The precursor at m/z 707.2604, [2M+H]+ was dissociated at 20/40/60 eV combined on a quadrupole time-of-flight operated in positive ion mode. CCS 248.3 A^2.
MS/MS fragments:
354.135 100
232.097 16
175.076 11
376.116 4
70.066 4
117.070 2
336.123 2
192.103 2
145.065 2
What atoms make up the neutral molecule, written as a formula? C20H19NO5. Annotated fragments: 354.135 C20H20NO5+, 232.097 C13H14NO3+, 175.076 C11H11O2+. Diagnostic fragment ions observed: 70.066 = pyrrolinium (proline/pyrrolidine immonium). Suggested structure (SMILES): O=C(O)c1cccc(CC(=O)N2CCCC2c2ccc3c(c2)OCO3)c1.
